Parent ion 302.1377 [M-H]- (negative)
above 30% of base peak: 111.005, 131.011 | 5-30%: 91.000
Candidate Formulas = C15H20F3NO2 (+1.2 ppm), C14H26NO2PS (+9.2 ppm), C12H24F3NO2S (-9.9 ppm); 26 CHNOPSFCl formulas within 10 ppm
Formula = C15H20F3NO2
Fragments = 131.011 C6H2F3-, 111.005 C6HF2-
Groups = amide, alcohol, benzene ring, aryl fluoride
Smiles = CC(C)CC(CCO)CNC(=O)c1cc(F)c(F)c(F)c1
Instrument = Bruker timsTOF Pro 2
Collision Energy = 40 eV
Ccs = 168.8
